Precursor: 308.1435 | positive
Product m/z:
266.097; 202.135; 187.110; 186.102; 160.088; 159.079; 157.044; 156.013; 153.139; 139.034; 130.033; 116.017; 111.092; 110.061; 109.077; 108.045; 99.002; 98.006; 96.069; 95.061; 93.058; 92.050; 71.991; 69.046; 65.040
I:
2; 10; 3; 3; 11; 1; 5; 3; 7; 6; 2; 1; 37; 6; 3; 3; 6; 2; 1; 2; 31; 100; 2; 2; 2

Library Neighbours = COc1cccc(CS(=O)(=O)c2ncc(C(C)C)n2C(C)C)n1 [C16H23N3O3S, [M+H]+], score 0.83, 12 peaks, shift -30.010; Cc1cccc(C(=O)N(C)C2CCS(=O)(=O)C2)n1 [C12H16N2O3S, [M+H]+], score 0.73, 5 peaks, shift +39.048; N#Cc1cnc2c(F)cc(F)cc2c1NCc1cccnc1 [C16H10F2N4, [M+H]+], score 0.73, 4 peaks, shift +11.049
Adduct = [M+H]+
Neutral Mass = 307.1354
Candidate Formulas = C15H21N3O2S (+2.5 ppm), C12H19F2N3O4 (+6.1 ppm), C15H18FN3O3 (+9.8 ppm); 31 CHNOPSFCl formulas within 10 ppm
Formula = C15H21N3O2S
Precursor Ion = C15H22N3O2S+
Fragments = 157.044 C6H9N2OS+, 153.139 C9H17N2+, 139.034 C6H7N2S+, 111.092 C6H11N2+, 93.058 C6H7N+, 92.050 C6H6N+
Smiles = CC(C)c1cnc(S(=O)(=O)Cc2ccccn2)n1C(C)C
Name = 2-({[1,5-bis(propan-2-yl)-1H-imidazol-2-yl]sulfonyl}methyl)pyridine
Instrument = Bruker timsTOF Pro 2
Collision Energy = 40 eV
Ccs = 169.1
